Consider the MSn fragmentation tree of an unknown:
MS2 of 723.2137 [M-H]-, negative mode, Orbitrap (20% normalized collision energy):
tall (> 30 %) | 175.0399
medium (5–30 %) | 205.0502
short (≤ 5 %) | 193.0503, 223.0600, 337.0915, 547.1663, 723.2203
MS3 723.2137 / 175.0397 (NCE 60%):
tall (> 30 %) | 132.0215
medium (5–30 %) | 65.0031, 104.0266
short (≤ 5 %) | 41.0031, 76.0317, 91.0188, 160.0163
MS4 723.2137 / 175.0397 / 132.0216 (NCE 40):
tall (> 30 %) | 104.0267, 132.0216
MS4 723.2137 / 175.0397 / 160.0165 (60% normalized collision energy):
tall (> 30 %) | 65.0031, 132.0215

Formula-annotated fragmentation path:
C33H39O18-, minus C23H32O15 gives C10H7O3-, minus C2H3O gives C8H4O2-
C33H39O18-, minus C23H32O15 gives C10H7O3-, minus CH3 gives C9H4O3-
Question: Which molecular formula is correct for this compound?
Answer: C33H40O18
Question: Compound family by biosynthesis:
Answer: Shikimates and Phenylpropanoids / Phenylpropanoids (C6-C3) / Cinnamic acids and derivatives
Question: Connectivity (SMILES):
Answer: COc1cc(C=CC(=O)OC2C(OC(=O)C=Cc3cc(OC)c(O)c(OC)c3)OC(COC3OC(CO)C(O)C(O)C3O)C(O)C2O)ccc1O
Question: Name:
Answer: 1-Sinapoyl-2-feruloylgentiobiose
